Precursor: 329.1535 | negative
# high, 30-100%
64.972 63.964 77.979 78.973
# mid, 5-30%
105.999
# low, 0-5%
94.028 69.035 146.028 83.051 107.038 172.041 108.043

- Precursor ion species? [M-H]-
- State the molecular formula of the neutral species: C15H26N2O4S
- Which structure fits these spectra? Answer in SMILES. CCOC1(CS(=O)(=O)NC(C)Cc2c(C)noc2C)CCC1
- Instrument: Bruker timsTOF Pro 2
- Which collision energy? 60 eV
- CCS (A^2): 178.1
